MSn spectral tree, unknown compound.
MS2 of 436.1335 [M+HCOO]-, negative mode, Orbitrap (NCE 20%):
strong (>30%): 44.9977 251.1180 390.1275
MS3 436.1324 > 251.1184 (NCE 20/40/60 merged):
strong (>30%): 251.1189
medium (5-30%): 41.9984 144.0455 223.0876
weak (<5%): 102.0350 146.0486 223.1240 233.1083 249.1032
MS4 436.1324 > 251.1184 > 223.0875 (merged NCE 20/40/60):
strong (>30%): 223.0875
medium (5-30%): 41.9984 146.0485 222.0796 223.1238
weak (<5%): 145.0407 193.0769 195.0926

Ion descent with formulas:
C23H22N3O4S- -(C7H7NO3S)-> C16H15N2O- -(C2H4)-> C14H11N2O-
FORMULA: C22H21N3O2S
SMILES: O=C(NCc1cccs1)Nc1ccc2c(c1)N(C(=O)c1ccccc1)CCC2
